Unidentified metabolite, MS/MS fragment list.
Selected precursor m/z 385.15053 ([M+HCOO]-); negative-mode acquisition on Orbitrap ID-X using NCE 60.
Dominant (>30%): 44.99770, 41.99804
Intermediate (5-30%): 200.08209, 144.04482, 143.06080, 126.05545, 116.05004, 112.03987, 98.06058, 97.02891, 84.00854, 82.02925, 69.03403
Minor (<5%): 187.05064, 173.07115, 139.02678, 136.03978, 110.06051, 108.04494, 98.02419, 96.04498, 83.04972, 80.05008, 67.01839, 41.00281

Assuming [M+HCOO]-, what neutral mass results? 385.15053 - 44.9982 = 340.1523 Da.
Elemental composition C18H20N4O3 (-3.6 ppm, RDBE 11), picked from 29 formulas within 5 ppm.
How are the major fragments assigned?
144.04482 C9H6NO-, loss of C10H15N3O4
126.05545 C6H8NO2-, loss of C13H13N3O3
84.00854 C3H2NO2-, loss of C16H19N3O3
82.02925 C4H4NO-, loss of C15H17N3O4
41.99804 CNO-, loss of C18H21N3O4; cyanate
This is 2-(3,5-dimethyl-1,2-oxazol-4-yl)-N-{2-hydroxy-2-[4-(1H-pyrazol-1-yl)phenyl]ethyl}acetamide (C18H20N4O3): Cc1noc(C)c1CC(=O)NCC(O)c1ccc(-n2cccn2)cc1
